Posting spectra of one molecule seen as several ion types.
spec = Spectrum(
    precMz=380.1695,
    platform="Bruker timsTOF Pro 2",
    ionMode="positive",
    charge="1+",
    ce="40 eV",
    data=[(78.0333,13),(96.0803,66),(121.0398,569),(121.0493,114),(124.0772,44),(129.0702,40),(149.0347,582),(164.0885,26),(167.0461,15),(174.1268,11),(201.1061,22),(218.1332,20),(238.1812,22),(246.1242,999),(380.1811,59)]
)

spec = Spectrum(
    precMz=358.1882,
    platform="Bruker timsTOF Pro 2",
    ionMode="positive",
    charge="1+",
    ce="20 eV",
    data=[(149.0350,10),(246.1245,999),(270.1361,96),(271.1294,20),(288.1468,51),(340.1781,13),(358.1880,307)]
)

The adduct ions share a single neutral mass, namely 357.1803 from 380.1695 as [M+Na]+; 357.1809 from 358.1882 as [M+H]+.
Q: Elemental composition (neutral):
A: C18H23N5O3
Q: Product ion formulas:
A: from the [M+Na]+ precursor, 246.1242 C13H16N3O2+; 149.0347 C7H5N2O2+; 124.0772 C7H10NO+; 121.0398 C6H5N2O+; 96.0803 C6H10N+
Q: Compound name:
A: 6-{2-[5-(propan-2-yl)-1,2,4-oxadiazol-3-yl]azepane-1-carbonyl}pyridine-3-carboxamide
Q: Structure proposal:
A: CC(C)c1nc(C2CCCCCN2C(=O)c2ccc(C(N)=O)cn2)no1
